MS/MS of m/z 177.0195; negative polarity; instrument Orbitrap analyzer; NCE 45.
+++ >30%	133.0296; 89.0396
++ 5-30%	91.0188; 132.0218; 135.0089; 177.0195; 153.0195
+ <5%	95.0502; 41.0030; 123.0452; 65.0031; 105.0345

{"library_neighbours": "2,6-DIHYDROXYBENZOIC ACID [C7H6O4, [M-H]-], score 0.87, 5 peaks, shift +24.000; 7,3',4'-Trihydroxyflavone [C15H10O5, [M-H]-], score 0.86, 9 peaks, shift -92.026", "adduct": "[M-H]-", "formula": "C9H6O4", "fragments": "133.0296 C8H5O2-; 132.0218 C8H4O2-", "class": "Phenylpropanoids and polyketides > Coumarins and derivatives", "smiles": "O=c1cc(O)c2ccc(O)cc2o1", "name": "4,7-Dihydroxycoumarin"}
